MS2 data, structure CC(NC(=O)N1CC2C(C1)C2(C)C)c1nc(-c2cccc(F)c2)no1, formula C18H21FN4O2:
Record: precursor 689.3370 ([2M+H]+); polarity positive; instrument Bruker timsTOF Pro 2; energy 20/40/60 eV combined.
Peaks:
95.0862/32; 109.0645/20; 110.0974/21; 138.0918/145; 345.1725/1000
